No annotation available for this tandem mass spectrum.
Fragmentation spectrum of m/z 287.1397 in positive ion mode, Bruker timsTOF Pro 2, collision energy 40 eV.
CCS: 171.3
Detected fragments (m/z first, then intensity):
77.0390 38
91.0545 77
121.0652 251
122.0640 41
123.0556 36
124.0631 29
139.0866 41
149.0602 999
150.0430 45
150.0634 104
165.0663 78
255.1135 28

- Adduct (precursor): [M+H]+
- Proposed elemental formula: C16H18N2O3
- What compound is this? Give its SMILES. COc1ccc(C(=O)Nc2ccc(OC)nc2C)c(C)c1
